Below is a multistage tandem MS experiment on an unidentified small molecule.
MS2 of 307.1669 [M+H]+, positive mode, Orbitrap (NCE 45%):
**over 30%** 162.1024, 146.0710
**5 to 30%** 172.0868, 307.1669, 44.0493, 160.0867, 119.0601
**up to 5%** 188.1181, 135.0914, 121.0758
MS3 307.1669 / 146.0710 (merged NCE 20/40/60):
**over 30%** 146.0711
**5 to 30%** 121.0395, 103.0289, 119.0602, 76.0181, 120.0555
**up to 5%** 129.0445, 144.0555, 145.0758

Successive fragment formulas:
C17H19N6+, minus C9H11N3 gives C8H8N3+
formula	C17H18N6
name	6-[4-(6-Cyclopropylpyridazin-3-yl)piperazin-1-yl]pyridine-3-carbonitrile
smiles	N#Cc1ccc(N2CCN(c3ccc(C4CC4)nn3)CC2)nc1
